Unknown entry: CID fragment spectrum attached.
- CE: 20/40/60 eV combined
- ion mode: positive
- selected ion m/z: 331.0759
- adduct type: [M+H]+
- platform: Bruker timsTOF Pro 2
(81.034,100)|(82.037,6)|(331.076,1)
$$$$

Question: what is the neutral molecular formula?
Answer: C16H14N2O4S
Question: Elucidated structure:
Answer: COC(=O)c1ccc2c(=O)n(Cc3ccco3)c(SC)nc2c1
